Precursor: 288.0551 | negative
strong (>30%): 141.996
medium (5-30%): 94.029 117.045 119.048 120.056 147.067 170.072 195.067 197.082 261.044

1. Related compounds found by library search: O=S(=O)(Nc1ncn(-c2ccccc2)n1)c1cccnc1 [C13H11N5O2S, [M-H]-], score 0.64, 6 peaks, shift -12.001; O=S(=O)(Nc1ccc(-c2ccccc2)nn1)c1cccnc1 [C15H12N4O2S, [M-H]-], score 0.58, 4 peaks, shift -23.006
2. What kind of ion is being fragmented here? [M-H]-
3. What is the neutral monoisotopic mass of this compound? 289.0633
4. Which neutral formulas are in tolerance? C11H13ClFN3O3 (-2.0 ppm), C13H12N3O3P (+2.6 ppm), C12H11N5O2S (-3.4 ppm); 19 CHNOPSFCl formulas within 5 ppm
5. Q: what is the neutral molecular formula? C12H11N5O2S
6. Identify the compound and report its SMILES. c12ncc(NS(=O)(=O)c3cccnc3)cn1ncc2C
7. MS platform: Orbitrap ID-X
8. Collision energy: NCE 60%
